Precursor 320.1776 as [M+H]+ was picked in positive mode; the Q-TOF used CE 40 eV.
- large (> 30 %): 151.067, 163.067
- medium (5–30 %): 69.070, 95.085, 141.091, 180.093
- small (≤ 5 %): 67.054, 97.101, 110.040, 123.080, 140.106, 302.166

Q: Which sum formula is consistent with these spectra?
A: C17H22FN3O2
Q: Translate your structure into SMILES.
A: CC1(C)CC(C(=O)NCCc2nc3cc(F)ccc3[nH]2)CCO1
